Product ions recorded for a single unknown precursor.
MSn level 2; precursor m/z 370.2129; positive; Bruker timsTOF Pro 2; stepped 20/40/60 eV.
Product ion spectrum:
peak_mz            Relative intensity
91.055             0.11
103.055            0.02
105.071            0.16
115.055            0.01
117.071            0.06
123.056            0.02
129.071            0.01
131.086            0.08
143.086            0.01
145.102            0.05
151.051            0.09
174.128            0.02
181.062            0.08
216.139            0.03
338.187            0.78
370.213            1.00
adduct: [M+H]+
formula: C21H27N3O3
smiles: COCCn1nc(C(=O)N2CCCC(C)(c3ccccc3)CC2)ccc1=O
name: 2-(2-methoxyethyl)-6-(4-methyl-4-phenylazepane-1-carbonyl)-2,3-dihydropyridazin-3-one
